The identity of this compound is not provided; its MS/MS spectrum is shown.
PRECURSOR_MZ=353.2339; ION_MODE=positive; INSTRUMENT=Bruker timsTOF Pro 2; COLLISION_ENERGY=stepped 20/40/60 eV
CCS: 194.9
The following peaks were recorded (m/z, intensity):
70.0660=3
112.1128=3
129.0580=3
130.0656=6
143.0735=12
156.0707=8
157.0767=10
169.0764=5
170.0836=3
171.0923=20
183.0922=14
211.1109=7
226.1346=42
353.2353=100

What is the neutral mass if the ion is [M+H]+? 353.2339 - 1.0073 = 352.2266 Da.
The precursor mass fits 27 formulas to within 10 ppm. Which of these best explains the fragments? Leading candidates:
C21H28N4O +0.9 ppm, 92%
C11H26F2N10O +2.0 ppm, 66%
C18H29FN4O2 -2.4 ppm, 25%
C13H32N6O3S +2.7 ppm, 38%
C14H25FN10 +5.3 ppm, 48%
Since C21H28N4O explains more fragment intensity than any rival, it was chosen (+0.9 ppm, RDBE 10).
Observed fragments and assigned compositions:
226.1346 C14H16N3+, loss of C7H13NO
183.0922 C12H11N2+, loss of C9H18N2O
171.0923 C11H11N2+, loss of C10H18N2O
169.0764 C11H9N2+, loss of C10H20N2O
157.0767 C10H9N2+, loss of C11H20N2O
156.0707 C10H8N2+, loss of C11H21N2O
130.0656 C9H8N+, loss of C12H21N3O
Fragments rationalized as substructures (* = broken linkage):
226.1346 *CN1CCN(c2ccnc3ccccc23)CC1
130.0656 *c1ccnc2ccccc12
Best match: 1-(2-methylpiperidin-1-yl)-2-[4-(quinolin-4-yl)piperazin-1-yl]ethan-1-one (C21H28N4O), SMILES CC1CCCCN1C(=O)CN1CCN(c2ccnc3ccccc23)CC1
